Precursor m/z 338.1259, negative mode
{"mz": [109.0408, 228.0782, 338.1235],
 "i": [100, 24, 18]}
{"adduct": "[M-H]-", "neutral_mass": "339.1331", "candidate_formulas": "C16H25Cl2F2N (-0.1 ppm), C17H17N5O3 (+0.1 ppm), C9H18F5N5O3 (+0.6 ppm), C13H22FNO8 (+0.7 ppm); 24 CHNOPSFCl formulas within 5 ppm", "formula": "C17H17N5O3", "precursor_ion": "C17H16N5O3-", "fragments": "228.0782 C12H10N3O2-; 109.0408 C5H5N2O-", "groups": "amide; pyrrolidine; furan; pyrazole; pyrimidine", "smiles": "o1cccc1-c1cc(C(=O)N2CCC(Oc3ccnc(C)n3)C2)n[nH]1", "instrument": "Orbitrap ID-X", "collision_energy": "NCE 30%"}
